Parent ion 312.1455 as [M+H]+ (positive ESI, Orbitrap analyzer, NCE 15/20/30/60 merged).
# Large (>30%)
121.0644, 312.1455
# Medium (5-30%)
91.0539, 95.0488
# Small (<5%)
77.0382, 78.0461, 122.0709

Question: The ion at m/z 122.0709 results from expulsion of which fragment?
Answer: C10H10N2O2
Question: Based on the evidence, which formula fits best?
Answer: C16H17N5O2
Question: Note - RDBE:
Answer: 11
Question: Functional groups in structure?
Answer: methoxy, benzene ring
Question: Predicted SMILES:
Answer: COc1ccc(Cc2noc(C3CCc4ncnn4C3)n2)cc1
